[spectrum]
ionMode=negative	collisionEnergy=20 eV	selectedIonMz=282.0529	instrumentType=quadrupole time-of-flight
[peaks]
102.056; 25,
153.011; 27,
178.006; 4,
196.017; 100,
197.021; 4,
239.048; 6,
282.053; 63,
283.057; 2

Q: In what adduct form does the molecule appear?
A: [M-H]-
Q: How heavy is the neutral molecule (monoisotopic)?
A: 283.0611
Q: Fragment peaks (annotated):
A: 196.017 C9H7ClNO2-, 153.011 C8H6ClO-, 102.056 C4H8NO2-
Q: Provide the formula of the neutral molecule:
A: C13H14ClNO4
Q: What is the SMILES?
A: CC(CNC(=O)C1Cc2cc(Cl)ccc2O1)C(=O)O
